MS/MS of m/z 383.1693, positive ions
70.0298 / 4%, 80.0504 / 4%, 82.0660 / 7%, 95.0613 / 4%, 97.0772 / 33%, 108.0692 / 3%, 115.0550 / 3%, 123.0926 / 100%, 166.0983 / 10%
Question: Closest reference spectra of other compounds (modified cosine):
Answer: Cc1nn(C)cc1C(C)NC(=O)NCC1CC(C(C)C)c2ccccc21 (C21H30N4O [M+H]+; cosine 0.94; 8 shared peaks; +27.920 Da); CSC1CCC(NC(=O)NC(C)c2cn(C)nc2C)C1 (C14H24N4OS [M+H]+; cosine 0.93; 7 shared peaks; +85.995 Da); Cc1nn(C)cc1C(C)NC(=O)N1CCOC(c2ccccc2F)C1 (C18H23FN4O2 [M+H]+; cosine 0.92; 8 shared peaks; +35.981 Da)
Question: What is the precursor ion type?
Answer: [M+H]+
Question: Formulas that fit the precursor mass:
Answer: C18H21F3N4O2 (+0.9 ppm), C12H27Cl2F3N6 (-1.6 ppm), C13H27F4N2O4P (-6.4 ppm), C16H29F2N2O2PS (-9.2 ppm); 92 CHNOPSFCl formulas within 10 ppm
Question: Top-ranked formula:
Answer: C18H21F3N4O2
Question: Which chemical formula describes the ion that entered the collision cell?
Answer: C18H22F3N4O2+
Question: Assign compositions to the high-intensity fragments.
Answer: 97.0772 C5H9N2+; 70.0298 C3H4NO+
Question: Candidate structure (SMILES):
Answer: Cc1nn(C)cc1C(C)NC(=O)NC1(c2cccc(OC(F)(F)F)c2)CC1
Question: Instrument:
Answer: Bruker timsTOF Pro 2
Question: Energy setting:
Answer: 60 eV
Question: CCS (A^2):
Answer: 180.8
